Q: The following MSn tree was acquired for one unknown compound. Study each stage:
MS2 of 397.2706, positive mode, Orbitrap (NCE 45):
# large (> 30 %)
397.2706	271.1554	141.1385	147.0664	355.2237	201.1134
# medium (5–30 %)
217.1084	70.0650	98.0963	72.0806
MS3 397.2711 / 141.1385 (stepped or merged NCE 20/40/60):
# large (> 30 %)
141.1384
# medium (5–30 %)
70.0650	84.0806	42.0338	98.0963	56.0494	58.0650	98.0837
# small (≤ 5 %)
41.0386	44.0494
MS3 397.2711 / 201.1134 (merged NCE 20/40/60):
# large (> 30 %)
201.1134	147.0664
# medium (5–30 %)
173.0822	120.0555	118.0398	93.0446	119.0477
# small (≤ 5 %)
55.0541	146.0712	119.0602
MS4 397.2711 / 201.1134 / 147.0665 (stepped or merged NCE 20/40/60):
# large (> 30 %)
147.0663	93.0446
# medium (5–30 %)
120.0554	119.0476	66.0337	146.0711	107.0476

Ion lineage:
C22H33N6O+, minus C14H16N4O gives C8H17N2+
C22H33N6O+, minus C11H20N2O gives C11H13N4+, minus C4H6 gives C7H7N4+
- Which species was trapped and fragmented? [M+H]+
- Give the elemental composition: C22H32N6O
- Annotation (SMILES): c1cc2nccn2nc1N1CCC(OCC#CCN2CCN(C(C)C)CC2)CC1
